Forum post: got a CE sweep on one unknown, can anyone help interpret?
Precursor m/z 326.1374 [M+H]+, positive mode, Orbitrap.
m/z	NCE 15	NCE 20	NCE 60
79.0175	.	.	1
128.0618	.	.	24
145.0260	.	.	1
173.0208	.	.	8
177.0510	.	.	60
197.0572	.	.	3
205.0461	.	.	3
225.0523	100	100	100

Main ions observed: 225.0523 C12H8F3O+, 177.0510 C11H7F2+, 128.0618 C10H8+
Elemental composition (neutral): C17H18F3NO2
Annotated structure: C(F)(F)(F)c1cccc(-c2ccc(CNCC3CCCO3)o2)c1
What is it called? 1-(tetrahydrofuran-2-yl)-N-({5-[3-(trifluoromethyl)phenyl]furan-2-yl}methyl)methanamine
